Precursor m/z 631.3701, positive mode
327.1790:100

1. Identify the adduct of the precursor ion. [2M+Na]+
2. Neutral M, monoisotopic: 304.1899
3. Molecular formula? C16H24N4O2
4. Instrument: Bruker timsTOF Pro 2
5. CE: stepped 20/40/60 eV
6. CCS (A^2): 249.2
